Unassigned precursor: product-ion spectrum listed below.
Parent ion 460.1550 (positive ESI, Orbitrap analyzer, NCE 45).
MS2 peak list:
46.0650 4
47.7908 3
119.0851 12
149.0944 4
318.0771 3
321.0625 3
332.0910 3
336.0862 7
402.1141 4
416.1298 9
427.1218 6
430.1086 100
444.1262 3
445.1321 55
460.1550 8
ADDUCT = [M+H]+
FORMULA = C27H22FNO5
NAME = KRN5
SMILES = COc1ccc2c(Cc3ccccc3F)c3n(c(=O)c2c1OC)CCc1cc2c(cc1-3)OCO2
